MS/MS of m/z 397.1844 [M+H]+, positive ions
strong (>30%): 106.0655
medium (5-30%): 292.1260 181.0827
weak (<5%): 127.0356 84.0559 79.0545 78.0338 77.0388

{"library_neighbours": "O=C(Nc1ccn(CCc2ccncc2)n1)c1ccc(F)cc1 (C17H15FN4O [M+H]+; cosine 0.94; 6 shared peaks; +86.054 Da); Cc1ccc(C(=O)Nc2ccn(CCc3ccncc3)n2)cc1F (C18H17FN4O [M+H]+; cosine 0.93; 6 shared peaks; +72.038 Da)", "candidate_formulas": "C22H22F2N4O (+2.4 ppm), C24H28O3S (+3.0 ppm), C11H22F2N10O4 (-5.6 ppm), C17H25FN6O2S (+6.9 ppm), C12H26ClFN10S (+9.1 ppm); 102 CHNOPSFCl formulas within 10 ppm", "formula": "C22H22F2N4O", "fragments": "292.1260 C15H16F2N3O+; 181.0827 C11H11F2+; 106.0655 C7H8N+", "name": "1-(2,4-difluorophenyl)-N-{1-[2-(pyridin-4-yl)ethyl]-1H-pyrazol-3-yl}cyclopentane-1-carboxamide", "smiles": "O=C(Nc1ccn(CCc2ccncc2)n1)C1(c2ccc(F)cc2F)CCCC1", "instrument": "Bruker timsTOF Pro 2", "collision_energy": "40 eV", "ccs": "187.7"}
